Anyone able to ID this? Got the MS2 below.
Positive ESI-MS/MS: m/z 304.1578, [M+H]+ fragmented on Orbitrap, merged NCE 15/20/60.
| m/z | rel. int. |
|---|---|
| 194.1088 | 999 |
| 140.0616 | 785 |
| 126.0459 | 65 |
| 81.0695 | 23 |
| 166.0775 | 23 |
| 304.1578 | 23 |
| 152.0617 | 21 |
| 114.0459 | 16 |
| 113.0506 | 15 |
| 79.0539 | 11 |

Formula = C15H18FN5O
Smiles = Cc1cnc(OCC2CCCN(c3ncc(F)cn3)C2)nc1
